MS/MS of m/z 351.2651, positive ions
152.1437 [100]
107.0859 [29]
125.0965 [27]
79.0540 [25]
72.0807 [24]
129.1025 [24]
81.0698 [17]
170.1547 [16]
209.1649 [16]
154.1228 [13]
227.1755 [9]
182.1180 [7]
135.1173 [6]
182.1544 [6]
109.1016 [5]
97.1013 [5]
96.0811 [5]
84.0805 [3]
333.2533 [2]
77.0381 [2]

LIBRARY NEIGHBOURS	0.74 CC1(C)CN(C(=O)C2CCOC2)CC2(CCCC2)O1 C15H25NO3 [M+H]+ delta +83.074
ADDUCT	[M+H]+
CANDIDATE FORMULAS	C20H34N2O3 (+2.5 ppm), C19H39ClO3 (-2.7 ppm), C14H35N6O2P (+5.5 ppm); 17 CHNOPSFCl formulas within 10 ppm
FORMULA	C20H34N2O3
FRAGMENTS	170.1547 C10H20NO+; 152.1437 C10H18N+; 129.1025 C6H13N2O+; 125.0965 C8H13O+; 107.0859 C8H11+; 81.0698 C6H9+; 79.0540 C6H7+; 72.0807 C4H10N+
SMILES	CC1(C)CN(C(=O)CNC(=O)CCC2CCCC2)CC2(CCCC2)O1
INSTRUMENT	Bruker timsTOF Pro 2
COLLISION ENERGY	40 eV
CCS	194.6
